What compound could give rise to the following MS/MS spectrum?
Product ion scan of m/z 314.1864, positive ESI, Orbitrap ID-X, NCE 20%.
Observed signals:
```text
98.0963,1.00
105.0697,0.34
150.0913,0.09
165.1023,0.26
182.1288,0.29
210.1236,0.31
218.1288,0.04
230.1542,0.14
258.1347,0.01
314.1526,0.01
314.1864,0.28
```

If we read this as [M+H]+, the neutral should be 314.1864 - 1.0073 = 313.1791 Da.
Tolerance 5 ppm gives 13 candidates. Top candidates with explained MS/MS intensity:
C18H23N3O2 +0.3 ppm, 99%
C8H21F2N9O2 +1.6 ppm, 86%
C13H24ClN7 +3.0 ppm, 72%
C15H24FN3O3 -3.3 ppm, 92%
Selected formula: C18H23N3O2 (error +0.3 ppm, RDBE 9).
Fragments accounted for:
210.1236 C10H16N3O2+, loss of C8H8
182.1288 C9H16N3O+, loss of C9H8O
165.1023 C9H13N2O+, loss of C9H11NO
105.0697 C8H9+, loss of C10H15N3O2
98.0963 C6H12N+, loss of C12H12N2O2
Here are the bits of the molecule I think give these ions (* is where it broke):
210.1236 *C(=O)NC1(c2nc(C)no2)CCCCC1
182.1288 *NC1(c2nc(C)no2)CCCCC1
165.1023 *C1(c2nc(C)no2)CCCCC1
105.0697 *Cc1ccccc1C
So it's Cc1noc(C2(NC(=O)Cc3ccccc3C)CCCCC2)n1, which fits C18H23N3O2.
